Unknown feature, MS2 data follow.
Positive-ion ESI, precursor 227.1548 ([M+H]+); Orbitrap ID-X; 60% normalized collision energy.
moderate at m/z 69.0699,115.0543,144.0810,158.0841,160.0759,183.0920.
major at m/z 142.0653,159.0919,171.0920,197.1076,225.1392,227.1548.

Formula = C15H18N2
Smiles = Cc1cc(N2CCCCC2)nc2ccccc12
